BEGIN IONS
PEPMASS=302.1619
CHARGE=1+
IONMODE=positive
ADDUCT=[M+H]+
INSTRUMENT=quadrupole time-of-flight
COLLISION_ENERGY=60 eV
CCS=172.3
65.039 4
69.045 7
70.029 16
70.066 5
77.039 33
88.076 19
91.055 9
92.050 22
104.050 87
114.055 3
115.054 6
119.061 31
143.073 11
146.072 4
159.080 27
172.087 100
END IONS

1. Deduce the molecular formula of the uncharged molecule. C15H19N5O2
2. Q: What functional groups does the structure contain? urea, benzene ring, morpholine
3. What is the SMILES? O=C(NCCc1nc(-c2ccccc2)n[nH]1)N1CCOCC1
